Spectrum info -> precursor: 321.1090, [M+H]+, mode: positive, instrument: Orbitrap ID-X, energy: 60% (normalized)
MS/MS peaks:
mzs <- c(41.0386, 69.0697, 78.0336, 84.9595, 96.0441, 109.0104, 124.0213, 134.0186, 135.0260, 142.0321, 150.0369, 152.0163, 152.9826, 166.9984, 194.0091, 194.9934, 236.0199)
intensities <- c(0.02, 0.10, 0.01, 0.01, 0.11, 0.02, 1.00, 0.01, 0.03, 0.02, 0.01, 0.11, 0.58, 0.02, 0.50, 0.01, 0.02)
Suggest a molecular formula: C16H20N2OS2. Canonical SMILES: Cc1nc(-c2cccs2)c(CCC(=O)NC2CCCC2)s1.
